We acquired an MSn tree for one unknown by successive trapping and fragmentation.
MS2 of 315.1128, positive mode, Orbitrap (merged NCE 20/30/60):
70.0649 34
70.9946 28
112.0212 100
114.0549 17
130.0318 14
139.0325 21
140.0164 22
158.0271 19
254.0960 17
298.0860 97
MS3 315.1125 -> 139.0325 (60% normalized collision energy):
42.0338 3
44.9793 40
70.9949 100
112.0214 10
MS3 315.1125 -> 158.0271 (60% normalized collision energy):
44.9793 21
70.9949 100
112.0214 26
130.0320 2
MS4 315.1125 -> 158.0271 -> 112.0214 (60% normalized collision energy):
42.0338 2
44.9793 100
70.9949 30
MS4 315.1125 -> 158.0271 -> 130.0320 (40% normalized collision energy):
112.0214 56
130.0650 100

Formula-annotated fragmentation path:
C12H19N4O4S+ -(C6H12N2O4)-> C6H7N2S+
{"adduct": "[M+H]+", "formula": "C12H18N4O4S", "smiles": "Cc1nc(CC(=O)NC(CCCNC(N)=O)C(=O)O)cs1"}
